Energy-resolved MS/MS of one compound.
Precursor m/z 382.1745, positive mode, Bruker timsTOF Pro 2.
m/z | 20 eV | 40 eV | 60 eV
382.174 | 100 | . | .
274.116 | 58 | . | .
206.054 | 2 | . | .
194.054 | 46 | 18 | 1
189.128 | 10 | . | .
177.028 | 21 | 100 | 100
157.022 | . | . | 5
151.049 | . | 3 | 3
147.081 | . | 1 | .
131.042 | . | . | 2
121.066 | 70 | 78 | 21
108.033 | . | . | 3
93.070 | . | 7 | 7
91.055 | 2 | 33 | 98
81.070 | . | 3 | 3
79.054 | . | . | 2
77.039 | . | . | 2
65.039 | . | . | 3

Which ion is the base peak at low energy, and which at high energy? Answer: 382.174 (C19H23F3N3O2+) and 177.028 (C6H4F3N2O+), respectively.
ADDUCT	[M+H]+
FRAGMENTS	274.116 C12H15F3N3O+, 194.054 C6H7F3N3O+, 177.028 C6H4F3N2O+
FORMULA	C19H22F3N3O2
SMILES	COc1ccccc1C1(CNC(=O)c2cnn(CC(F)(F)F)c2)CCCC1
